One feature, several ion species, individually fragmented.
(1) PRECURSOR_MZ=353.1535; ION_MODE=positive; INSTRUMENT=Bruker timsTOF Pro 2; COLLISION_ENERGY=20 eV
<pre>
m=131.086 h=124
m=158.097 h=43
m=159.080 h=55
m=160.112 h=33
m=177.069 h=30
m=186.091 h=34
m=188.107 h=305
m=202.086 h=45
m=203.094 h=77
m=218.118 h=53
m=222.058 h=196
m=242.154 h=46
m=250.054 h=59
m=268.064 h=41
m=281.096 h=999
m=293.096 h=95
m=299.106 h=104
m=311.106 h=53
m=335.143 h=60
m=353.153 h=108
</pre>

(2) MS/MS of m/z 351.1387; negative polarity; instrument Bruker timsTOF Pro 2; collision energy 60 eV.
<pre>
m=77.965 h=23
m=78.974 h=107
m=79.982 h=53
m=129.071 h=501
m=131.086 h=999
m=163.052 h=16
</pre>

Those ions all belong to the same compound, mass 352.1462 from 353.1535 as [M+H]+; 352.1460 from 351.1387 as [M-H]-.
- Anyone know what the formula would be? C17H24N2O4S
- Label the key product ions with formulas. from the [M-H]- precursor, 131.086 C10H11-; 129.071 C10H9-; 79.982 H2NO2S-; 78.974 HNO2S-
- Elucidated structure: Cc1cccc(C2CN(S(=O)(=O)N(C)CC3CC3)CC2C(=O)O)c1
